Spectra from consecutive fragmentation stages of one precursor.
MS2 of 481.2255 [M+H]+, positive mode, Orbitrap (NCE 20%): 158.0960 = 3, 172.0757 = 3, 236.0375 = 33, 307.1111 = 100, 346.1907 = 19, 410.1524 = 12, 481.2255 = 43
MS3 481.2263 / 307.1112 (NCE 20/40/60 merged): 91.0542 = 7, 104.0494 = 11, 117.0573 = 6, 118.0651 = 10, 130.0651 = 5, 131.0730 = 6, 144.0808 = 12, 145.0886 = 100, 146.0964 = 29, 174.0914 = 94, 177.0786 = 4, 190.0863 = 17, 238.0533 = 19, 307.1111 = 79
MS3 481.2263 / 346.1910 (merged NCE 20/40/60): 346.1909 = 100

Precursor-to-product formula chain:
C26H33N4O3S+, minus C11H14N2 gives C15H19N2O3S+
C26H33N4O3S+, minus C4H9NO2S gives C22H24N3O+
formula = C26H32N4O3S
smiles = Cc1ccc2[nH]cc(CCNC(=O)c3ccc(N4CCCC4)c(S(=O)(=O)N4CCCC4)c3)c2c1
name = N-[2-(5-METHYL-1H-INDOL-3-YL)ETHYL]-4-(PYRROLIDIN-1-YL)-3-(PYRROLIDINE-1-SULFONYL)BENZAMIDE
